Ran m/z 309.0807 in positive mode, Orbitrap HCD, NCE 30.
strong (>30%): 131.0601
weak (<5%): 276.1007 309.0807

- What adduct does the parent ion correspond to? [M+H]+
- Monoisotopic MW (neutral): 308.0732
- Based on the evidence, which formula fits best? C16H12N4OS
- Major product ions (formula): 131.0601 C8H7N2+
- What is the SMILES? O=c1nc(SCc2nc3ccccc3[nH]2)[nH]c2ccccc12
